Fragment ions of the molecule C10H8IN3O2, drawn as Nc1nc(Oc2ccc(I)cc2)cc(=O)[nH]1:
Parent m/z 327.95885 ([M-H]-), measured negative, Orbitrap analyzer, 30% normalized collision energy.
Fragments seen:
[41.01404, 8], [65.01396, 14] (C3HN2-), [65.99799, 7], [108.01971, 6] (C4H2N3O-), [126.90490, 7] (I-), [217.94647, 12], [241.94642, 9], [242.94167, 100], [259.96821, 38], [283.96831, 15] (C9H7IN3-), [327.95815, 22] (C10H7IN3O2-)
